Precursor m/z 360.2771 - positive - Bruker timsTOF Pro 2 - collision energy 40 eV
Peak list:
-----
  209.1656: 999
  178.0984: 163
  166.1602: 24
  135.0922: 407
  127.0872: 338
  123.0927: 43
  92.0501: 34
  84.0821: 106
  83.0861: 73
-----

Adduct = [M+H]+
Neutral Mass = 359.2685
Precursor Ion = C20H34N5O+
Fragments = 209.1656 C12H21N2O+; 178.0984 C9H12N3O+; 135.0922 C8H11N2+; 127.0872 C6H11N2O+; 123.0927 C7H11N2+; 92.0501 C6H6N+; 84.0821 C5H10N+; 83.0861 C6H11+
Diagnostic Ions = 84.0821 = tetrahydropyridinium (piperidine type)
Formula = C20H33N5O
Rdbe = 7
Groups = tertiary amine; aniline nitrogen; urea; pyridine; piperidine
Smiles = CN(C)c1ncccc1CNC(=O)NC1CCN(C2CCCCC2)CC1
Name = 1-(1-cyclohexylpiperidin-4-yl)-3-{[2-(dimethylamino)pyridin-3-yl]methyl}urea
